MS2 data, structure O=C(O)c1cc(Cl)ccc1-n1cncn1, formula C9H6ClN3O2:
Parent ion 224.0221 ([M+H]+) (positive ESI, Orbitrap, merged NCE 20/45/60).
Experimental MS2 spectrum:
mz,intensity,formula
224.0222,80,C9H7ClN3O2+
206.0116,20,C9H5ClN3O+
197.0112,5,
179.9848,3,
179.0007,50,
169.0164,3,
151.0057,3,
141.0213,4,
123.9946,100,
122.9994,3,C7H4Cl+
114.0103,3,
